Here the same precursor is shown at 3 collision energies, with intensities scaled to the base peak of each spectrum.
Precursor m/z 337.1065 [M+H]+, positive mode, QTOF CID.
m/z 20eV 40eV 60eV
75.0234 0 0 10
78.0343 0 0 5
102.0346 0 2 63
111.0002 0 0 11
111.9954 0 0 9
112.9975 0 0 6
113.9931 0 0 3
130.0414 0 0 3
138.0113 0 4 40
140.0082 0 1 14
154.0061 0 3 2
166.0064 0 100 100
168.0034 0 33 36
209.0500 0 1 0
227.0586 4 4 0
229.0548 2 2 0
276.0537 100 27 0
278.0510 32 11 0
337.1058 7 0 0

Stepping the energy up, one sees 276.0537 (C13H11ClN3O2+) lose its lead to 166.0064 (C8H5ClNO+).
{"fragments": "276.0537 C13H11ClN3O2+, 166.0064 C8H5ClNO+, 138.0113 C7H5ClN+, 111.0002 C6H4Cl+, 102.0346 C7H4N+", "formula": "C15H17ClN4O3", "smiles": "O=C(NCCO)c1ccc(NCc2noc(C3CC3)n2)cc1Cl"}
